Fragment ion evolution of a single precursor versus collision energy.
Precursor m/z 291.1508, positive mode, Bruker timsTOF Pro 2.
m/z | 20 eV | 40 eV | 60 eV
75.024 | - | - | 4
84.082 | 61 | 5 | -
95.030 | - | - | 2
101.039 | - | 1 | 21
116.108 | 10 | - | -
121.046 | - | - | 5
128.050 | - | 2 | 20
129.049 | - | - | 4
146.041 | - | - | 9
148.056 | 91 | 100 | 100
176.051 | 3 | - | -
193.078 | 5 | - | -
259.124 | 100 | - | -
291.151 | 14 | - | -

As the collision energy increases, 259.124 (C15H16FN2O+) gives way to 148.056 (C9H7FN+) as the dominant ion.
Adduct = [M+H]+
Fragments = 259.124 C15H16FN2O+; 148.056 C9H7FN+; 84.082 C5H10N+
Formula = C16H19FN2O2
Smiles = COCC1CCC1NC(=O)Cc1c[nH]c2cc(F)ccc12
